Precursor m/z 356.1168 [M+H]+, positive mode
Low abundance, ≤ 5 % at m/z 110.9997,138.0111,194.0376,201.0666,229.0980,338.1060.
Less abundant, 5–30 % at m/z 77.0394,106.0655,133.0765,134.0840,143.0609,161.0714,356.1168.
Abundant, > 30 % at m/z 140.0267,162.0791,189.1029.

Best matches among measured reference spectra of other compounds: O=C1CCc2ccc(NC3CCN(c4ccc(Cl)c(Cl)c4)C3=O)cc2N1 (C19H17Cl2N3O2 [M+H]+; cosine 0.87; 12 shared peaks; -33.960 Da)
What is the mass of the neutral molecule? 355.1088
Formulas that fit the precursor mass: C19H18ClN3O2 (+2.2 ppm), C12H15ClFN9O (+6.5 ppm), C14H16ClF2N7 (-8.0 ppm), C12H17N7O4S (+9.2 ppm); 84 CHNOPSFCl formulas within 10 ppm
Based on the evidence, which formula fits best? C19H18ClN3O2
Annotated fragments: 189.1029 C11H13N2O+; 161.0714 C9H9N2O+; 140.0267 C7H7ClN+; 134.0840 C8H10N2+; 133.0765 C8H9N2+
Structural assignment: O=C1CCc2ccc(NC3CCN(c4ccccc4Cl)C3=O)cc2N1
Instrument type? Bruker timsTOF Pro 2
CE: 20/40/60 eV combined
Collision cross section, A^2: 187.9
